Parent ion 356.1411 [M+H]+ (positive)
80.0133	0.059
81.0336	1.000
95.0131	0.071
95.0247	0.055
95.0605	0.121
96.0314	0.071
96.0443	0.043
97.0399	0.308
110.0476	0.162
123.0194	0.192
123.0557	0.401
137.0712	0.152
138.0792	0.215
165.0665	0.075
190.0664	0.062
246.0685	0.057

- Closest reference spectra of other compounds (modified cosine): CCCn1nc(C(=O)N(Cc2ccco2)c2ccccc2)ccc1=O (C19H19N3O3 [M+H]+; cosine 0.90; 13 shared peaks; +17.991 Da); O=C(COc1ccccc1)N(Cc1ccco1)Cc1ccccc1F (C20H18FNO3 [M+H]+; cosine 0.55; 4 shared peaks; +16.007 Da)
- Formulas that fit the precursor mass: C19H18FN3O3 (+1.7 ppm), C16H22ClF4NO (+3.4 ppm), C17H15F2N7 (-5.3 ppm), C13H23ClFN3O5 (+7.9 ppm); 74 CHNOPSFCl formulas within 10 ppm
- Which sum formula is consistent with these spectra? C19H18FN3O3
- For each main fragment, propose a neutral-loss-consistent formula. 123.0557 C6H7N2O+, 97.0399 C4H5N2O+, 81.0336 C5H5O+
- The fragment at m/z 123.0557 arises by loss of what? C13H12FNO2
- Identify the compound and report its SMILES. CCCn1nc(C(=O)N(Cc2ccco2)c2ccccc2F)ccc1=O
- MS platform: Bruker timsTOF Pro 2
- Which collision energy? 40 eV
- CCS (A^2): 180.6
